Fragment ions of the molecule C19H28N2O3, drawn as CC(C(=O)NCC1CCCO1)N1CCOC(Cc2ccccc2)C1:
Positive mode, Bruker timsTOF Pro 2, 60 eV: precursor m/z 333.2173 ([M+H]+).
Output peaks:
113.084:999[C6H11NO+] 91.054:935[C7H7+] 117.070:670[C9H9+] 98.060:647[C5H8NO+] 204.139:645[C13H18NO+] 70.065:429[C4H8N+] 115.054:316[C9H7+] 100.076:122[C5H10NO+] 112.076:98[C6H10NO+] 85.088:79[C5H11N+] 84.080:59[C5H10N+] 72.081:58[C4H10N+] 105.070:52[C8H9+] 68.049:39[C4H6N+] 128.062:37[C10H8+] 103.054:34[C8H7+] 88.076:30[C4H10NO+] 129.070:26[C10H9+] 96.081:22[C6H10N+] 133.066:21[C9H9O+]
